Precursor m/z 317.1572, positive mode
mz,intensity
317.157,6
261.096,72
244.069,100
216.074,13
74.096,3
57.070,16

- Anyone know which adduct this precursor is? [M+H]+
- Formula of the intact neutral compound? C14H19F3N4O
- Molecular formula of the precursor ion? C14H20F3N4O+
- Write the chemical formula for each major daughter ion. 261.096 C10H12F3N4O+, 244.069 C10H9F3N3O+, 216.074 C9H9F3N3+, 57.070 C4H9+
- What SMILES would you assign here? c1(C(F)(F)F)ccnc(N2CCC(C(=O)NC(C)(C)C)C2)n1
- Instrument: Orbitrap ID-X
- Which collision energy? NCE 30%
